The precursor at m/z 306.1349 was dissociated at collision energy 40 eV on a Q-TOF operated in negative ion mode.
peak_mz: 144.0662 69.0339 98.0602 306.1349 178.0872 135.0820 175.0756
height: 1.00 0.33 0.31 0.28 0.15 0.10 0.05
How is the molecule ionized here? [M-H]-
Which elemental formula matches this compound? C16H21NO5
Connectivity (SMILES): COc1cccc(C(C)C(=O)N2CCC(O)(C(=O)O)CC2)c1
